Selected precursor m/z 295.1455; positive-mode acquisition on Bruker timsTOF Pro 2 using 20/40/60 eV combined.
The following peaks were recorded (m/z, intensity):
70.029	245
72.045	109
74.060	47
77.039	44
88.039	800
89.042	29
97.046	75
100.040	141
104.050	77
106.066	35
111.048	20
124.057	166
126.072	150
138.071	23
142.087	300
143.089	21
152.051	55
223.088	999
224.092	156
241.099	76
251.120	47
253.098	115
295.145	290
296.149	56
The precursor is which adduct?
[M+H]+
Suggest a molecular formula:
C15H19FN2O3
Assigned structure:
c1(C)cccc(NC(=O)C(=O)N2CCOCCC2C)c1F
